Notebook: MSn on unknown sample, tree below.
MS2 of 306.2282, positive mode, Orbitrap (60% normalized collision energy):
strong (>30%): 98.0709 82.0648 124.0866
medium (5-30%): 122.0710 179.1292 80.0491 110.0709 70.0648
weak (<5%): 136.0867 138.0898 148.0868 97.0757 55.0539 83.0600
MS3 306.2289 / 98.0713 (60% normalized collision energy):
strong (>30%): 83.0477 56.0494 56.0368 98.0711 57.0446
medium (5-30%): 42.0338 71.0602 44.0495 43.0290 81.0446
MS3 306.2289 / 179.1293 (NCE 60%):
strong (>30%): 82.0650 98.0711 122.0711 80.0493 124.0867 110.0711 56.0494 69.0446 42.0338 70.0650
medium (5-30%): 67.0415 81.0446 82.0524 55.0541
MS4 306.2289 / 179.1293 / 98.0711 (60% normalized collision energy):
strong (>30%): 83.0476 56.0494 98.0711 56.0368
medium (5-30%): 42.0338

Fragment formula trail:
C16H28N5O+, minus C12H20N2O gives C4H8N3+
C16H28N5O+, minus C7H13NO gives C9H15N4+, minus C5H7N gives C4H8N3+
ADDUCT	[M+H]+
FORMULA	C16H27N5O
SMILES	Cn1ccnc1N1CCN(CC(=O)NC2CCCCC2)CC1
